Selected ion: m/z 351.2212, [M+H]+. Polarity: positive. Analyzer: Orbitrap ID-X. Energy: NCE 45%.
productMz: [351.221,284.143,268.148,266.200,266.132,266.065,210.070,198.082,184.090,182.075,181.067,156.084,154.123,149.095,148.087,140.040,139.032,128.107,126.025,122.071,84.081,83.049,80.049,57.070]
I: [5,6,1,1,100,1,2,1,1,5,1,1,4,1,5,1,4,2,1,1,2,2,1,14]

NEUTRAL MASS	350.2140
CANDIDATE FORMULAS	C18H30N4OS (-0.3 ppm), C16H32FN2O3P (+1.3 ppm), C19H31N2O2P (+4.6 ppm); 14 CHNOPSFCl formulas within 5 ppm
FORMULA	C18H30N4OS
FRAGMENTS	266.132 C13H20N3OS+, 182.075 C8H12N3S+, 57.070 C4H9+
GROUPS	amide, tertiary amine, piperidine, piperazine, thiazole
SMILES	CC(C)(C)C(=O)N1CCN(c2nc(CN3CCCCC3)cs2)CC1
NAME	2,2-DIMETHYL-1-(4-{4-[(PIPERIDIN-1-YL)METHYL]-1,3-THIAZOL-2-YL}PIPERAZIN-1-YL)PROPAN-1-ONE
